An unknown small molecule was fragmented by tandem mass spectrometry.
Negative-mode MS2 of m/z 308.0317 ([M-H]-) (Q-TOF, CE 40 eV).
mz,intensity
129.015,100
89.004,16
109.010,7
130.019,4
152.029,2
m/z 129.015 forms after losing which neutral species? C7H5N3OS. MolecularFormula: C13H9F2N3O2S. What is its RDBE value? 10. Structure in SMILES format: O=C(NCc1cn2ccsc2n1)c1c(O)cc(F)cc1F.
